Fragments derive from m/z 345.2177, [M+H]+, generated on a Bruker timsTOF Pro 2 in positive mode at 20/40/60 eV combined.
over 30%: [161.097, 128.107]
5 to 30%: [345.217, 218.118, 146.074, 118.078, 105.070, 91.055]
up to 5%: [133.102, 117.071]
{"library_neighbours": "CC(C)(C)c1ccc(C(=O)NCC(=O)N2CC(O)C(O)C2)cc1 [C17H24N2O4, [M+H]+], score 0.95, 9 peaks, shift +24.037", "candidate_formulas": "C20H28N2O3 (+1.3 ppm), C17H29FN2O4 (-2.1 ppm), C18H33O4P (-3.6 ppm), C14H29N6O2P (+4.2 ppm), C13H25FN8O2 (+5.7 ppm); 27 CHNOPSFCl formulas within 10 ppm", "formula": "C20H28N2O3", "fragments": "218.118 C13H16NO2+, 161.097 C11H13O+, 146.074 C10H10O+, 133.102 C10H13+, 128.107 C7H14NO+, 118.078 C9H10+, 91.055 C7H7+", "rdbe": "8", "smiles": "CC(C)(C)c1ccc(C(=O)NCC(=O)N2CC3(CCOCC3)C2)cc1"}
